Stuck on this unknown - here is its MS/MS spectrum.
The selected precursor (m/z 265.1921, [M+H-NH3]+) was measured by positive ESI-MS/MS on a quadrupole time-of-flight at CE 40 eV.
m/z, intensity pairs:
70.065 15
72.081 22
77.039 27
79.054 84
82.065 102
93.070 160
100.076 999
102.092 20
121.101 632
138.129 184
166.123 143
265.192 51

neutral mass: 281.2103
precursor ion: C15H25N2O2+
fragments: 166.123 C10H16NO+; 138.129 C9H16N+; 121.101 C9H13+; 100.076 C5H10NO+; 93.070 C7H9+; 82.065 C5H8N+; 79.054 C6H7+
formula: C15H27N3O2
rdbe: 4
groups: amide, primary amine, secondary amine, morpholine
smiles: CC1OCCNC1C(=O)NC1C2CCCC1CC(N)C2
